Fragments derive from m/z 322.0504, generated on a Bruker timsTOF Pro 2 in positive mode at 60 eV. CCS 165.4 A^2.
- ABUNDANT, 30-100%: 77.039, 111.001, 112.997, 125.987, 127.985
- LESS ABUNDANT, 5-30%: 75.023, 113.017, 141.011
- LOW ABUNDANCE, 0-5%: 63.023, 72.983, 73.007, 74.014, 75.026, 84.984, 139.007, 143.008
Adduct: [M+H]+
Formula: C12H16ClNO5S
Fragments: 141.011 C7H6ClO+, 113.017 C6H6Cl+, 111.001 C6H4Cl+, 77.039 C6H5+, 75.023 C6H3+, 74.014 C6H2+
Diagnostic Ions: 77.039 = phenyl
Name: 3-(N-ethyl-4-chloro-3-methoxybenzenesulfonamido)propanoic acid
Smiles: CCN(CCC(=O)O)S(=O)(=O)c1ccc(Cl)c(OC)c1
